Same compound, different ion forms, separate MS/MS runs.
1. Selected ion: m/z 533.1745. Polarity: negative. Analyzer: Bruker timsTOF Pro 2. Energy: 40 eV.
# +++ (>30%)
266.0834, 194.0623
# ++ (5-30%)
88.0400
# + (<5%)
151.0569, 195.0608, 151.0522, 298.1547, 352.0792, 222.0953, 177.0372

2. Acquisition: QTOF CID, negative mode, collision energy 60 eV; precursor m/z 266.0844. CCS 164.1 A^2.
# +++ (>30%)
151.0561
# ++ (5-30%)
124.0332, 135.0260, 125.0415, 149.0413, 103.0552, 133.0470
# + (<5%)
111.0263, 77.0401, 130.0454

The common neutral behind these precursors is 267.0909 from 533.1745 as [2M-H]-; 267.0917 from 266.0844 as [M-H]-.
1. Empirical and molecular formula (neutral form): C13H14FNO4
2. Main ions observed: from the [2M-H]- precursor, 266.0834 C13H13FNO4-, 194.0623 C10H9FNO2-, 151.0569 C9H8FO-, 88.0400 C3H6NO2-
3. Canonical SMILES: O=C(O)CCNC(=O)C1COc2ccc(F)cc2C1
